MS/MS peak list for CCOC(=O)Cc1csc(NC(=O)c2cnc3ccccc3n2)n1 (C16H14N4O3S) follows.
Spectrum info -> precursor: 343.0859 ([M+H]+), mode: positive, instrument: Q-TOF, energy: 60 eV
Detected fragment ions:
m/z	Intensity (%)
129.0452	100
102.0345	37
130.0436	12
138.9965	4
75.0235	3
CCS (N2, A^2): 182.8
